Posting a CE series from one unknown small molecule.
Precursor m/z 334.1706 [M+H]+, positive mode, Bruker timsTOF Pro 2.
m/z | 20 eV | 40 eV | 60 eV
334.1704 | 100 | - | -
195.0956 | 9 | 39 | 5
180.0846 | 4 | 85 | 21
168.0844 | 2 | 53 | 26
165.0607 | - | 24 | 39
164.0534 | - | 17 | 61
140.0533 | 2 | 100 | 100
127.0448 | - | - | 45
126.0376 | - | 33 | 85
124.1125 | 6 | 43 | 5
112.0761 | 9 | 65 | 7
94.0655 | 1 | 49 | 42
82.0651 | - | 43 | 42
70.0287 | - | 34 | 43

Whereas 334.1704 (C16H24N5OS+) is the most intense fragment under gentle conditions, 140.0533 (C7H10NS+) prevails under harsh ones.
1. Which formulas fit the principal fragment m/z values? 195.0956 C10H15N2S+, 180.0846 C10H14NS+, 168.0844 C9H14NS+, 165.0607 C9H11NS+, 164.0534 C9H10NS+, 140.0533 C7H10NS+, 127.0448 C6H9NS+, 126.0376 C6H8NS+
2. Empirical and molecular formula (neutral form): C16H23N5OS
3. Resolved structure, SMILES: Cc1nc(C2CCCN(C(=O)c3cn(C(C)C)nn3)C2)sc1C
